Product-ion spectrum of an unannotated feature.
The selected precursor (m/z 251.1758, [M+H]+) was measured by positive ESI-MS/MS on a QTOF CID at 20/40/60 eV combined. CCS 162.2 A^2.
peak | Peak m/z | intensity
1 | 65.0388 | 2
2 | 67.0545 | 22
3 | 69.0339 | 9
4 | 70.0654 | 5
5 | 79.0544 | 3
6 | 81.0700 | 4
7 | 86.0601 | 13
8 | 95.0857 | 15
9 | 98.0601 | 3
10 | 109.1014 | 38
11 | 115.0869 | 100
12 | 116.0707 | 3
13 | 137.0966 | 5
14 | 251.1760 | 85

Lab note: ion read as [M+H]+, so M = 251.1758 - 1.0073 = 250.1685 Da.
How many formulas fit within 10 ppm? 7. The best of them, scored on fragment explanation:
C14H22N2O2 +1.6 ppm, 100%
C11H23FN2O3 -3.0 ppm, 54%
C7H19FN8O +7.7 ppm, 79%
Flag: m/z 109.1014 has no C7H19FN8O-derived formula; C14H22N2O2 gives C8H13+.
Consensus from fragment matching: C14H22N2O2 (+1.6 ppm error, RDBE 5).
Annotated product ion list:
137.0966 C9H13O+, loss of C5H10N2O
115.0869 C5H11N2O+, loss of C9H12O
109.1014 C8H13+, loss of C6H10N2O2
95.0857 C7H11+, loss of C7H12N2O2
86.0601 C4H8NO+, loss of C10H15NO
81.0700 C6H9+, loss of C8H14N2O2
70.0654 C4H8N+, loss of C10H15NO2
69.0339 C4H5O+, loss of C10H18N2O
67.0545 C5H7+, loss of C9H16N2O2
Which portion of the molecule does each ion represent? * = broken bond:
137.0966 *C(=O)CC1CC2CCC1C2
115.0869 *N1CC(C)(C(N)=O)C1
109.1014 *CC1CC2CCC1C2
95.0857 *C1CC2CCC1C2
The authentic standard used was 1-(2-{bicyclo[2.2.1]heptan-2-yl}acetyl)-3-methylazetidine-3-carboxamide, C14H22N2O2, SMILES CC1(C(N)=O)CN(C(=O)CC2CC3CCC2C3)C1.
